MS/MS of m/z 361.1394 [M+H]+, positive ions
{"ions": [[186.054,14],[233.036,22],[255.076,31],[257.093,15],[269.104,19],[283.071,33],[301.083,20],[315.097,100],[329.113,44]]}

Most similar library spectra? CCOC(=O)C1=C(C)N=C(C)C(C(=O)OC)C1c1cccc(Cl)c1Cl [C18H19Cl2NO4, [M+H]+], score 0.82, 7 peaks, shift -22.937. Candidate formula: C18H20N2O6. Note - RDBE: 10. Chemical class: Hydropyridines. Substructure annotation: ester, methoxy, nitro, benzene ring. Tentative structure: CCOC(=O)C1=C(C)NC(C)=C(C(=O)OC)C1c1cccc([N+](=O)[O-])c1. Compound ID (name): nitrendipine. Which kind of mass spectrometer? Orbitrap ID-X. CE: NCE 30%.
